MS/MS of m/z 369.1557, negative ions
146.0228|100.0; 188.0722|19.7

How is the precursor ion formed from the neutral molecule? [M-H]-
Neutral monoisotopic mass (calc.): 370.1617
Which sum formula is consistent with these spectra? C17H21F3N4O2
Identify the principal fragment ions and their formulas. 146.0228 C6H3F3N-
Which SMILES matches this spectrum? CN1CCC(N2CCC(NC(=O)c3cncc(C(F)(F)F)c3)CC2)C1=O
Instrument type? Bruker timsTOF Pro 2
Collision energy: 40 eV
CCS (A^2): 208.2
